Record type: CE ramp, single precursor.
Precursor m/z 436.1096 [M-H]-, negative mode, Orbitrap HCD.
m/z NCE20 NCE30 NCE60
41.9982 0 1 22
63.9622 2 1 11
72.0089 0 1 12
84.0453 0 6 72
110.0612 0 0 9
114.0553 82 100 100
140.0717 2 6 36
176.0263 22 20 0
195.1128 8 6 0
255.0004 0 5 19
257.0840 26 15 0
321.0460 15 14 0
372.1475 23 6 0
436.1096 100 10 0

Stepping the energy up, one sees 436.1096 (C20H23ClN3O4S-) lose its lead to 114.0553 (C5H8NO2-).
1. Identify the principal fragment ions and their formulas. 372.1475 C20H23ClN3O2-, 321.0460 C15H14ClN2O2S-, 257.0840 C15H14ClN2-, 255.0004 C10H8ClN2O2S-, 140.0717 C7H10NO2-, 114.0553 C5H8NO2-, 84.0453 C4H6NO-, 72.0089 C2H2NO2-
2. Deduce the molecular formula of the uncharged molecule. C20H24ClN3O4S
3. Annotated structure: CC1=C(c2cccc(Cl)c2)S(=O)(=O)N=C1N1CCC(NC(=O)C2CCCO2)CC1
4. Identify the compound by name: N-{1-[5-(3-CHLOROPHENYL)-4-METHYL-1,1-DIOXIDO-3-ISOTHIAZOLYL]-4-PIPERIDINYL}TETRAHYDRO-2-FURANCARBOXAMIDE
